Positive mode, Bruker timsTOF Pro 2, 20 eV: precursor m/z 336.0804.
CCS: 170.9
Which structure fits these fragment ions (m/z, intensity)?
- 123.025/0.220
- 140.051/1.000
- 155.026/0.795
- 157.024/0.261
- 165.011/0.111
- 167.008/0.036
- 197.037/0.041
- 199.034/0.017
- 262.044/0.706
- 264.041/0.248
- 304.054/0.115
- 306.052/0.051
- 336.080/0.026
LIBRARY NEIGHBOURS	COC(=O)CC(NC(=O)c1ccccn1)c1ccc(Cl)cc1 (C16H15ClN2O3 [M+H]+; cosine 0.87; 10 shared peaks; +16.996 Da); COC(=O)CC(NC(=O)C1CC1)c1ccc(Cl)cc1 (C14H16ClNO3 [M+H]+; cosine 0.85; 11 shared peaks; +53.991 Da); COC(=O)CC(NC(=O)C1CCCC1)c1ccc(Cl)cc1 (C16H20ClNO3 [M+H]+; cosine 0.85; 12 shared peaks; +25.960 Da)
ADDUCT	[M+H]+
CANDIDATE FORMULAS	C16H7F2N7 (+0.1 ppm), C17H15ClFNO3 (+2.0 ppm), C10H12ClF2N7O2 (+6.6 ppm), C12H18ClN3O4S (+7.4 ppm), C10H14FN5O5S (+9.4 ppm); 88 CHNOPSFCl formulas within 10 ppm
FORMULA	C17H15ClFNO3
NEUTRAL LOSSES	CH4O (methanol) to 304.054
SMILES	COC(=O)CC(NC(=O)c1ccccc1F)c1ccccc1Cl
NAME	methyl 3-(2-chlorophenyl)-3-[(2-fluorophenyl)formamido]propanoate
